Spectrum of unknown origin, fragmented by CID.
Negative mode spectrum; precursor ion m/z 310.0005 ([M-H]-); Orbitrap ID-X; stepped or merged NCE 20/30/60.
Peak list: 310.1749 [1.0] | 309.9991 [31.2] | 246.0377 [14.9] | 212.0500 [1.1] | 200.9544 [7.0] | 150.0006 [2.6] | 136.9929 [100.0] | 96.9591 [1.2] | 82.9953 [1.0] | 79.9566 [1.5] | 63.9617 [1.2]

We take [M-H]-, so the intact neutral weighs 310.0005 + 1.0073 = 311.0078 Da.
Of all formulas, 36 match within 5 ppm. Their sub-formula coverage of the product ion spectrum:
C7H11FN5O2PS2 +0.6 ppm, 80%
C10H8F3NO5S +0.8 ppm, 82%
C16H9NO2S2 +1.0 ppm, 80%
C13H10FNO3S2 -2.7 ppm, 99%
C13H7F2NO4S +4.5 ppm, 82%
C13H10FNO3S2 (-2.7 ppm, RDBE 9) gives the best fit to the product ions.
Peak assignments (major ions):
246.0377 C13H9FNOS-, loss of sulfur dioxide (O2S)
200.9544 C6H3NO3S2-, loss of C7H6F
136.9929 C6H3NOS-, loss of C7H6FO2S
Assigned: 1-(3-fluorobenzyl)-1H-thieno[3,2-c][1,2]thiazin-4(3H)-one 2,2-dioxide / C13H10FNO3S2 / c12ccsc1C(=O)CS(=O)(=O)N2Cc1cccc(F)c1
